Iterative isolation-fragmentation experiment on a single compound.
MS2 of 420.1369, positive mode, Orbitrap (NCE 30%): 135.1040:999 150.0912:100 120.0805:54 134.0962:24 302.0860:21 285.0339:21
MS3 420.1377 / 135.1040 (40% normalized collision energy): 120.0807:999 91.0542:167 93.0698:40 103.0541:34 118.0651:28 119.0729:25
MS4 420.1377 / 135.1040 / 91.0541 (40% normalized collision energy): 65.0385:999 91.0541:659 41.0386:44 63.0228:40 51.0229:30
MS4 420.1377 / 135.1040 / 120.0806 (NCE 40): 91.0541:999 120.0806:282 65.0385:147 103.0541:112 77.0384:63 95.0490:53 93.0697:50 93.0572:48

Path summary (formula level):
C23H22N3O3S+, minus C14H9N2O3S gives C9H13N+, minus C2H6N gives C7H7+
C23H22N3O3S+, minus C14H9N2O3S gives C9H13N+, minus CH3 gives C8H10N+
- PRECURSOR_TYPE: [M+H]+
- Write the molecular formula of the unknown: C23H21N3O3S
- In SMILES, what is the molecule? CCc1ccccc1N(C)S(=O)(=O)c1ccccc1-c1nc(-c2ccccc2)no1
- Name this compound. N-(2-ETHYLPHENYL)-N-METHYL-2-(3-PHENYL-1,2,4-OXADIAZOL-5-YL)BENZENE-1-SULFONAMIDE
